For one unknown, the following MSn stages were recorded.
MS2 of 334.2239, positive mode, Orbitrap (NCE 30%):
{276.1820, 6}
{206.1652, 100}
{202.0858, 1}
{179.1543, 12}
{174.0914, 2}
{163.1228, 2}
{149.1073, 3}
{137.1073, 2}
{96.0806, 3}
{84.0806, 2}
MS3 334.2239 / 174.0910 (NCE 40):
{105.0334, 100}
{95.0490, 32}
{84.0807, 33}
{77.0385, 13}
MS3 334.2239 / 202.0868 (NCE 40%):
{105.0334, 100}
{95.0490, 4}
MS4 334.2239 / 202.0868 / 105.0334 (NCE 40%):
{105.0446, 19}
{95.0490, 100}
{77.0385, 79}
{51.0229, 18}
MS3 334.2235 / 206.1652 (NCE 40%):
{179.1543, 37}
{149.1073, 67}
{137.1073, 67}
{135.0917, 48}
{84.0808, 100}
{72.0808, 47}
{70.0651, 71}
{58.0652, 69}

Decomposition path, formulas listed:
C17H28N5O2+, minus C5H8N2O2 gives C12H20N3+
adduct	[M+H]+
formula	C17H27N5O2
smiles	COC(C)c1noc(CN2CCCN(C3CCC(C#N)C3)CC2)n1
